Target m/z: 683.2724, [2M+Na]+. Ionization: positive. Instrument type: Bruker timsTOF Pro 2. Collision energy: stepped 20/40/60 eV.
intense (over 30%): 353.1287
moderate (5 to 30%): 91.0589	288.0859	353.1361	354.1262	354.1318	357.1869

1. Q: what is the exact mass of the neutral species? 330.1402
2. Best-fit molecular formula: C18H22N2O2S
3. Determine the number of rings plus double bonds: 9
4. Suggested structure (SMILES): CN1CCN(S(=O)(=O)Cc2ccccc2)C(c2ccccc2)C1
